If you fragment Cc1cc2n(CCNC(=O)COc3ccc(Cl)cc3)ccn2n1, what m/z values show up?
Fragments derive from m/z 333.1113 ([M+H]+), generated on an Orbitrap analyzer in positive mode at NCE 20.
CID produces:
'122.0710': 534 = C6H8N3+
'163.0977': 42 = C8H11N4+
'164.1055': 68 = C8H12N4+
'188.1055': 126 = C10H12N4+
'189.0895': 76
'206.1164': 28
'212.0472': 138 = C10H11ClNO2+
'333.1110': 1000 = C16H18ClN4O2+
